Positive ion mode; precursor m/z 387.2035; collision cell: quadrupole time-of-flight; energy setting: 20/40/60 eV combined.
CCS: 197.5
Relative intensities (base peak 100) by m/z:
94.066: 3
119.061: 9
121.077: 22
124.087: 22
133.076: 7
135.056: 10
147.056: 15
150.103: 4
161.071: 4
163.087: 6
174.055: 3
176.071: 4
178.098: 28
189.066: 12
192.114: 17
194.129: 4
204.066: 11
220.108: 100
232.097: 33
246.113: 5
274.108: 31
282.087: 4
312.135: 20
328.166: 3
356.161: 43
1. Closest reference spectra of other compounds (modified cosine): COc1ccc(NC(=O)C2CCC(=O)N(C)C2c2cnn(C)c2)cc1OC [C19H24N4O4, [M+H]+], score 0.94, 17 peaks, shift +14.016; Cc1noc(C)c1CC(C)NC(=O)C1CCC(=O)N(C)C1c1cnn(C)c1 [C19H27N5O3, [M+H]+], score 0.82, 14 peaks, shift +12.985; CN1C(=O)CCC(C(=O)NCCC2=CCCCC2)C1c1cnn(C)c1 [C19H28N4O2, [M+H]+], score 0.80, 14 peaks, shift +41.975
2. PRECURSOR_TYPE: [M+H]+
3. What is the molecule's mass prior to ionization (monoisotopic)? 386.1954
4. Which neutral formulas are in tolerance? C20H26N4O4 (+2.1 ppm), C19H37Cl2FS (-3.8 ppm), C20H27ClN6 (-6.1 ppm), C20H31FO4S (+9.1 ppm), C14H31FN4O5S (-9.6 ppm); 78 CHNOPSFCl formulas within 10 ppm
5. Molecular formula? C20H26N4O4
6. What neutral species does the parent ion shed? CH5N (methylamine) to 356.161
7. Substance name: N-(4-ethoxy-3-methoxyphenyl)-1-methyl-2-(1-methyl-1H-pyrazol-4-yl)-6-oxopiperidine-3-carboxamide
8. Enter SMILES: CCOc1ccc(NC(=O)C2CCC(=O)N(C)C2c2cnn(C)c2)cc1OC
